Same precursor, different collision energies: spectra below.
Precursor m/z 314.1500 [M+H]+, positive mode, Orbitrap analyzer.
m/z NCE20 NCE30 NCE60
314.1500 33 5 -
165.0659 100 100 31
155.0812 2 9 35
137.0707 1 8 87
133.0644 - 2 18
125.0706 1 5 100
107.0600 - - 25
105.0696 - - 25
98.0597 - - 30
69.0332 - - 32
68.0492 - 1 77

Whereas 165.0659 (C8H9N2O2+) is the most intense fragment under gentle conditions, 125.0706 (C6H9N2O+) prevails under harsh ones.
Fragments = 165.0659 C8H9N2O2+; 137.0707 C7H9N2O+; 133.0644 C9H9O+; 125.0706 C6H9N2O+; 107.0600 C6H7N2+; 105.0696 C8H9+; 98.0597 C5H8NO+; 69.0332 C4H5O+
Formula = C17H19N3O3
Smiles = Cc1ncn(CC(=O)NCC2COc3ccccc32)c(=O)c1C
